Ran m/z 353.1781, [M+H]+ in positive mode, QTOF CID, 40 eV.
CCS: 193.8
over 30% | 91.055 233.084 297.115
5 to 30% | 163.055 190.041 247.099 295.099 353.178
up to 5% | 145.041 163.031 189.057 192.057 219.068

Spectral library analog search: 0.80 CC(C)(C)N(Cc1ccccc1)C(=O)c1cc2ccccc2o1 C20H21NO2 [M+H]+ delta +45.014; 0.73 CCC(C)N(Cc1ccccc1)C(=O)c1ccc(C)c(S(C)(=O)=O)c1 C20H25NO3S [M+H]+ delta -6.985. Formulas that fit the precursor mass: C20H21FN4O (+2.5 ppm), C12H20N10O3 (-3.3 ppm), C16H32O4S2 (-9.6 ppm); 50 CHNOPSFCl formulas within 10 ppm. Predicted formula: C20H21FN4O. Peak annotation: 297.115 C16H14FN4O+, 247.099 C12H12FN4O+, 233.084 C11H10FN4O+. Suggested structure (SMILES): CCC(C)N(Cc1ccccc1)C(=O)c1ccc(-n2cncn2)c(F)c1.
